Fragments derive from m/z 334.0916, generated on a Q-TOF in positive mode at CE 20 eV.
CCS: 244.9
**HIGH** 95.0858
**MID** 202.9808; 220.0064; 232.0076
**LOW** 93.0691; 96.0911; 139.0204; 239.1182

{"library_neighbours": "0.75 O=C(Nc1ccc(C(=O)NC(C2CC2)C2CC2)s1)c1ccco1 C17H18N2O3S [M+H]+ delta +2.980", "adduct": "[M+H]+", "formula": "C14H17F2NO4S", "rdbe": "6", "smiles": "O=C(O)c1ccc(S(=O)(=O)NCC2CCCC(F)C2)c(F)c1", "name": "3-fluoro-4-{[(3-fluorocyclohexyl)methyl]sulfamoyl}benzoic acid"}
